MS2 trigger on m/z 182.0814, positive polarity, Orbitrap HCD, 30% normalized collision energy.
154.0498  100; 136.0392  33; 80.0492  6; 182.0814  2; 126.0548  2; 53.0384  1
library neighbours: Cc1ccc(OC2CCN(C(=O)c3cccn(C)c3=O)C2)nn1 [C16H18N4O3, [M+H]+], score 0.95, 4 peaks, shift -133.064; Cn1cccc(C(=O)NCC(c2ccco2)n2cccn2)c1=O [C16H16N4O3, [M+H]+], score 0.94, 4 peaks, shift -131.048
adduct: [M+H]+
candidate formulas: C9H11NO3 (+1.3 ppm), C7H13F2NS (+2.5 ppm)
formula: C9H11NO3
smiles: CCOc1nccc(C)c1C(=O)O
